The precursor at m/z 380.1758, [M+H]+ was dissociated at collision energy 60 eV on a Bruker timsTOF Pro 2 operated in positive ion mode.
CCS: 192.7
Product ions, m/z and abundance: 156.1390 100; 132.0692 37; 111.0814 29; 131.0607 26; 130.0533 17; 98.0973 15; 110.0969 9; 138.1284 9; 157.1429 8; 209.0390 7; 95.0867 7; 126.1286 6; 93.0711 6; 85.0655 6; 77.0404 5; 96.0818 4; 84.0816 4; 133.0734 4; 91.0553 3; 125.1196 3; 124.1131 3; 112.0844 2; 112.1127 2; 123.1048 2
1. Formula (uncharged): C17H25N5O3S
2. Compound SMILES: CCC1(CO)CCCN(Cc2nnnn2-c2ccc(S(C)(=O)=O)cc2)C1
